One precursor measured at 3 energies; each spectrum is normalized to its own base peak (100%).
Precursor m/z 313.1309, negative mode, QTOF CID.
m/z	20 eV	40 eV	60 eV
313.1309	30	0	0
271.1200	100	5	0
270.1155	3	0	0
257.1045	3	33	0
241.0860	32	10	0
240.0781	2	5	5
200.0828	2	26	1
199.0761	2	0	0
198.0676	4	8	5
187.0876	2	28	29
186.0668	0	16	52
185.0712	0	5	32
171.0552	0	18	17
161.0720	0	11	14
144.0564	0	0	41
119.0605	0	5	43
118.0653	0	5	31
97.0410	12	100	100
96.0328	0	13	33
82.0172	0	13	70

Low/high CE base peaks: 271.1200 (C14H15N4O2-) / 97.0410 (C4H5N2O-).
Identify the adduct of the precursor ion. [M-H]-. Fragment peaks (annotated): 271.1200 C14H15N4O2-, 257.1045 C13H13N4O2-, 200.0828 C11H10N3O-, 187.0876 C11H11N2O-, 186.0668 C10H8N3O-, 185.0712 C11H9N2O-, 171.0552 C10H7N2O-, 161.0720 C9H9N2O-. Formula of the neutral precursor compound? C16H18N4O3. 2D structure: Cc1cc(NC(=O)C(C)Nc2ccc3c(c2)NC(=O)CC3)no1.
